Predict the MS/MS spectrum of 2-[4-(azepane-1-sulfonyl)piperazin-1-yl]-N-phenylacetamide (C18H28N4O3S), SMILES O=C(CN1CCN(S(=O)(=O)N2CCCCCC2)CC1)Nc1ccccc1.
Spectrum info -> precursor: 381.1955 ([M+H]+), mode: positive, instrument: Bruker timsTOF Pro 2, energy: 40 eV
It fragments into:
(85.0760 m/z, 27.9) [C4H9N2+]
(97.0765 m/z, 20.7) [C5H9N2+]
(99.0920 m/z, 48.9) [C5H11N2+]
(112.1126 m/z, 10.5)
(132.0448 m/z, 13.0) [C8H6NO+]
(163.0541 m/z, 100.0)
(175.0872 m/z, 11.1) [C10H11N2O+]
(218.1289 m/z, 7.9) [C12H16N3O+]
Ion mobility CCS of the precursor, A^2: 196.6
